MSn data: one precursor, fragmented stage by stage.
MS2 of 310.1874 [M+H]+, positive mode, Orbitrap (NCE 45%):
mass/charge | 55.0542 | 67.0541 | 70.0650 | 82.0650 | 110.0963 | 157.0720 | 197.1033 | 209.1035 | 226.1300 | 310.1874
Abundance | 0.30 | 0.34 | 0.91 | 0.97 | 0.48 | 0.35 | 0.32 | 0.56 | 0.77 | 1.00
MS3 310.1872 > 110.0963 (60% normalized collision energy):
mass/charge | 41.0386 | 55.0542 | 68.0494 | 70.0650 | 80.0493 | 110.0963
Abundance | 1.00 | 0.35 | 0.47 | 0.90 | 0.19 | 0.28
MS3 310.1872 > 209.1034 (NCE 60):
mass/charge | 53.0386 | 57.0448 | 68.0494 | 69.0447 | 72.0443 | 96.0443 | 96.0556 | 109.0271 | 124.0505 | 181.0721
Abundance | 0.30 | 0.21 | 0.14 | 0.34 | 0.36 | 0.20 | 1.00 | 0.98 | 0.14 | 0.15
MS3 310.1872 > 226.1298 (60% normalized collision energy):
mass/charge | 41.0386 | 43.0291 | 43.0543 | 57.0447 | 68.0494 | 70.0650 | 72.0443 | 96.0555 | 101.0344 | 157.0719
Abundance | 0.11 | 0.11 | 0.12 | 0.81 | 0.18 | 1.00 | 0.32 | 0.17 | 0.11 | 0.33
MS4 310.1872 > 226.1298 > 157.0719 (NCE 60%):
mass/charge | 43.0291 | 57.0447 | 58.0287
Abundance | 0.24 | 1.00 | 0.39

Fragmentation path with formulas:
C14H24N5O3+ -(C7H12N4O3)-> C7H12N+
C14H24N5O3+ -(C5H11NO)-> C9H13N4O2+
C14H24N5O3+ -(C5H8O)-> C9H16N5O2+ -(C4H7N)-> C5H9N4O2+
Elemental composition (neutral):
C14H23N5O3
Putative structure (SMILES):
COc1nc(NC2CCN(C3CCOCC3)C2)nc(OC)n1
